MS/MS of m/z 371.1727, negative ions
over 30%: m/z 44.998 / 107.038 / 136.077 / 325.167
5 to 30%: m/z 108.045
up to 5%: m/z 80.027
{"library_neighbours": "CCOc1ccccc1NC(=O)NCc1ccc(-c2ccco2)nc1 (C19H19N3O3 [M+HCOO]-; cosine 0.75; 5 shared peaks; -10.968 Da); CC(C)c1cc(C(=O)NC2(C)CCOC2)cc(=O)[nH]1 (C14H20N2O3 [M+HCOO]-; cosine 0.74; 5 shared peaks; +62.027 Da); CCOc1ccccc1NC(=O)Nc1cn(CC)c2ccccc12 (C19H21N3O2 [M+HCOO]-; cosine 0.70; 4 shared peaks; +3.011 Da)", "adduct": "[M+HCOO]-", "candidate_formulas": "C18H22N4O2 (+0.7 ppm), C16H27N2O3P (-4.4 ppm), C13H22F4N4O (+4.7 ppm), C17H27ClN2O2 (-4.9 ppm); 17 CHNOPSFCl formulas within 5 ppm", "formula": "C18H22N4O2", "groups": "urea; benzene ring; pyridine; pyrrolidine", "smiles": "CCOc1cccc(NC(=O)NC2CCN(c3ccccn3)C2)c1", "instrument": "Orbitrap ID-X, MSn scans merged into one pseudo-MS2", "collision_energy": "NCE 15/20/40/60 merged"}
